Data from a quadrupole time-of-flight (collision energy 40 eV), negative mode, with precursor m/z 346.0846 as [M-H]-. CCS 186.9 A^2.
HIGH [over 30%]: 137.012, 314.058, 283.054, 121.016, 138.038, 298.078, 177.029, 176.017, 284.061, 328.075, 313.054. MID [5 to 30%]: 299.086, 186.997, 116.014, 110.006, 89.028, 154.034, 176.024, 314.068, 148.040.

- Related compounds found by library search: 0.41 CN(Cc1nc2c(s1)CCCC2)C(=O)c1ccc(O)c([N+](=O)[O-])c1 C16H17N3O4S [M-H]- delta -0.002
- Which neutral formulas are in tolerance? C19H13N3O4 (+3.7 ppm), C16H17N3O4S (-6.1 ppm), C16H15ClFN5O (-8.8 ppm); 90 CHNOPSFCl formulas within 10 ppm
- Formula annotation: C16H17N3O4S
- Which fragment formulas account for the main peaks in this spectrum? 314.058 C15H12N3O3S-, 298.078 C16H14N2O2S-, 283.054 C15H11N2O2S-, 177.029 C8H5N2O3-, 176.017 C9H6NOS-, 138.038 C7H8NS-, 137.012 C6H3NO3-, 121.016 C6H3NO2-
- Annotation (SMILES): CN(Cc1nc2c(s1)CCCC2)C(=O)c1cccc([N+](=O)[O-])c1O
- Identity: 2-hydroxy-N-methyl-3-nitro-N-[(4,5,6,7-tetrahydro-1,3-benzothiazol-2-yl)methyl]benzamide
